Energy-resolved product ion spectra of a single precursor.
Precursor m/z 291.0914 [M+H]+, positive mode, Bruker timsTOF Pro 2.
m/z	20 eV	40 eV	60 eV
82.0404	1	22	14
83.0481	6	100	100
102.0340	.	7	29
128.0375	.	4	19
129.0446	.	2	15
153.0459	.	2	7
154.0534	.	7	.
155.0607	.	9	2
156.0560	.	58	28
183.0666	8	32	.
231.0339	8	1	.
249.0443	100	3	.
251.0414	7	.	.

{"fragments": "249.0443 C10H9N4O2S+; 102.0340 C7H4N+; 82.0404 C3H4N3+", "formula": "C13H14N4O2S", "smiles": "CC(C)n1nccc1NS(=O)(=O)c1ccc(C#N)cc1"}
